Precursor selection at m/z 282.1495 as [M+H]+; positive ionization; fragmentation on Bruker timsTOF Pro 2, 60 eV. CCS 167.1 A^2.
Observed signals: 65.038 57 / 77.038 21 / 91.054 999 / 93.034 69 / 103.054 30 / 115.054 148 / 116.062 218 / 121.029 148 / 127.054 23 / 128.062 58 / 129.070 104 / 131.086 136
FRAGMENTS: 131.086 C10H11+, 129.070 C10H9+, 128.062 C10H8+, 121.029 C7H5O2+, 116.062 C9H8+, 115.054 C9H7+, 93.034 C6H5O+, 91.054 C7H7+
FORMULA: C18H19NO2
RDBE: 10
SMILES: CN(C(=O)c1ccccc1O)C1CCc2ccccc2C1
